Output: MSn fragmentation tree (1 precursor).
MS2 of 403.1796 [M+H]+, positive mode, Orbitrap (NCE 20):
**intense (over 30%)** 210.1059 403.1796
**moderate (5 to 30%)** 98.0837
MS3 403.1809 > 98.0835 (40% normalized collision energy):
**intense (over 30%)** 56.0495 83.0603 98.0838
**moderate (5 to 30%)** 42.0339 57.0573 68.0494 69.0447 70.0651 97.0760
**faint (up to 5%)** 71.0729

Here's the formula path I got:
C20H27N4O3S+ -(C15H17N2O3S)-> C5H10N2+
Question: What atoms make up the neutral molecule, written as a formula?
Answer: C20H26N4O3S
Question: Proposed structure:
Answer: CCOC(=O)c1ccccc1NC(=O)CN1CCN(Cc2csc(C)n2)CC1
